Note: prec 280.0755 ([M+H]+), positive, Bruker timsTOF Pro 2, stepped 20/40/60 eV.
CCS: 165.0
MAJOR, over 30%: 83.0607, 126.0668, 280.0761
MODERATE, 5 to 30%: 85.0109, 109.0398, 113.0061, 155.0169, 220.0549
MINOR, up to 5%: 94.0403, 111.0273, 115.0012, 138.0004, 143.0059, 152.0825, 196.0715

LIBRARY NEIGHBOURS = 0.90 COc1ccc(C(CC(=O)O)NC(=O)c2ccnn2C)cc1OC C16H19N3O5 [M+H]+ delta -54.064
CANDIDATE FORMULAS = C12H13N3O3S (+1.7 ppm), C8H12F2N5O2P (-5.2 ppm), C7H13F4N3O2S (+6.3 ppm); 39 CHNOPSFCl formulas within 10 ppm
FORMULA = C12H13N3O3S
SMILES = c1(C(=O)NC(CC(=O)O)c2cccs2)ccnn1C
